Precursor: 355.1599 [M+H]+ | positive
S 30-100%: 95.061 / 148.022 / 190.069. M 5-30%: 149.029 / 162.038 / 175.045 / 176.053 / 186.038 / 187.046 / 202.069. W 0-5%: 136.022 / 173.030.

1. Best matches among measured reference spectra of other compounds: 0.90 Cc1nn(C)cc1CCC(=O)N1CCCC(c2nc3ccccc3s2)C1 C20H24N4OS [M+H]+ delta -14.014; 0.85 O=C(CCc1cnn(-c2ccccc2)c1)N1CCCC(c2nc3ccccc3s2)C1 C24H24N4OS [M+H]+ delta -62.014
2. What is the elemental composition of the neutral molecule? C19H22N4OS
3. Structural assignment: Cn1cc(CCC(=O)N2CCCC(c3nc4ccccc4s3)C2)cn1
4. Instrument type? Bruker timsTOF Pro 2
5. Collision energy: 60 eV
6. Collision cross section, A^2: 172.4
